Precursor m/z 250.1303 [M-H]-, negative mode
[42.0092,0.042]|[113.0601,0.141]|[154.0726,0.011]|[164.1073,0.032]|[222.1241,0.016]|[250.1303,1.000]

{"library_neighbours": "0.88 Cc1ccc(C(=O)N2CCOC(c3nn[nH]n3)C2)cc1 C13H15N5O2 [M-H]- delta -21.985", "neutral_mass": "251.1382", "candidate_formulas": "C11H25NOS2 (-0.7 ppm), C6H18ClN9 (+0.8 ppm), C11H17N5O2 (-2.6 ppm), C10H21NO6 (+2.7 ppm)", "formula": "C11H17N5O2", "precursor_ion": "C11H16N5O2-", "smiles": "CC1(C)CC1C(=O)N1CCOC(c2nn[nH]n2)C1", "name": "4-[(1S)-2,2-dimethylcyclopropanecarbonyl]-2-(1H-1,2,3,4-tetrazol-5-yl)morpholine", "instrument": "Orbitrap ID-X", "collision_energy": "20% (normalized)"}
